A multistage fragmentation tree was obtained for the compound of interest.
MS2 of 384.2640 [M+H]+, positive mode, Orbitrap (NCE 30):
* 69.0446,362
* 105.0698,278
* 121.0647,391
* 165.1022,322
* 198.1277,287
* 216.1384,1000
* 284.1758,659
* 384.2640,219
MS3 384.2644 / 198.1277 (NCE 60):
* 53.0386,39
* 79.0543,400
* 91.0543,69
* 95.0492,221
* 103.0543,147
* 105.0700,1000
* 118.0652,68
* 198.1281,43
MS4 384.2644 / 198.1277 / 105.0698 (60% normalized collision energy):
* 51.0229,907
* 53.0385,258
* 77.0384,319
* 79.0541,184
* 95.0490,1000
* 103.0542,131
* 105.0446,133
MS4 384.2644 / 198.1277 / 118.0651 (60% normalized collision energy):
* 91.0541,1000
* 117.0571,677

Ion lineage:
C23H34N3O2+, minus C9H18N2O2 gives C14H16N+, minus C6H7N gives C8H9+
C23H34N3O2+, minus C9H18N2O2 gives C14H16N+, minus C6H8 gives C8H8N+
Write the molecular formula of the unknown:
C23H33N3O2
2D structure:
OC1CC(Cn2cccn2)CC1NCc1ccccc1COC1CCCCC1
